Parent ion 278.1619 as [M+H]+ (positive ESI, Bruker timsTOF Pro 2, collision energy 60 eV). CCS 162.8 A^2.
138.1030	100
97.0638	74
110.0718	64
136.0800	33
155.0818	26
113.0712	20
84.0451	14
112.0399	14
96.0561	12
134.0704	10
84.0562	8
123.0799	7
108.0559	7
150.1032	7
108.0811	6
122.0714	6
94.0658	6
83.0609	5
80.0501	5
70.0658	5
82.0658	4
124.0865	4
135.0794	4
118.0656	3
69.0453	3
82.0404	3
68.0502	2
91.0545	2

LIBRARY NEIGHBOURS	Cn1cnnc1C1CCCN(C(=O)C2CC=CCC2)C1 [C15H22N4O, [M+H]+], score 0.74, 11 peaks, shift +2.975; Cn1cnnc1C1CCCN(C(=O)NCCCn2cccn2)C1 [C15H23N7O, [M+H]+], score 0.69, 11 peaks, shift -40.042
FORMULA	C13H19N5O2
RDBE	7
SMILES	C1(=O)C(N2CCCC(c3nncn3C)C2)CC(=O)N1C
